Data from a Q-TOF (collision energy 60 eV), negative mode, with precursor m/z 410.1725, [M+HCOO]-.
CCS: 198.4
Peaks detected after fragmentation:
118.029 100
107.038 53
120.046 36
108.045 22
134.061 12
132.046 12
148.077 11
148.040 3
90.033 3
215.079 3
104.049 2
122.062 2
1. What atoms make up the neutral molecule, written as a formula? C21H23N3O3
2. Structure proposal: O=C(CN1CCOc2ccccc21)NCc1cccc(C(=O)NC2CC2)c1
3. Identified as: N-cyclopropyl-3-{[2-(3,4-dihydro-2H-1,4-benzoxazin-4-yl)acetamido]methyl}benzamide
